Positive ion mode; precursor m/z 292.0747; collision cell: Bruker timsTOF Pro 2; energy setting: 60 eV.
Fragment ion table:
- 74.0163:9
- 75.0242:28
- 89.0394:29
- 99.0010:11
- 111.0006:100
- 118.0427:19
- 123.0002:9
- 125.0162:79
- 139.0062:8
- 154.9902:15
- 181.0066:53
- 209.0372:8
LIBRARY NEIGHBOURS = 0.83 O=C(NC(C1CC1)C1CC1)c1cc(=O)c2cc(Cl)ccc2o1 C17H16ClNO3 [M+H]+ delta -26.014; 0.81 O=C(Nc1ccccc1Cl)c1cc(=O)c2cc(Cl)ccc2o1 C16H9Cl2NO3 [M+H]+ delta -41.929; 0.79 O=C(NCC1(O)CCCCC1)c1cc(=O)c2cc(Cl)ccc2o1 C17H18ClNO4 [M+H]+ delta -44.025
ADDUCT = [M+H]+
FORMULA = C15H14ClNO3
FRAGMENTS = 181.0066 C9H6ClO2+, 139.0062 C9HNO+, 125.0162 C7H6Cl+
SMILES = O=C(NCC1CCC1)c1cc(=O)c2cc(Cl)ccc2o1
